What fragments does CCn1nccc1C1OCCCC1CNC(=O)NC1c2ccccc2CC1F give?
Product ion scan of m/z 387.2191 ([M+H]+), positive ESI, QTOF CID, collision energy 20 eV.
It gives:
<peaks>
(181.134 1000)
(387.219 367) [C21H28FN4O2+]
(193.134 355)
(236.140 83) [C12H18N3O2+]
(253.167 34) [C12H21N4O2+]
</peaks>
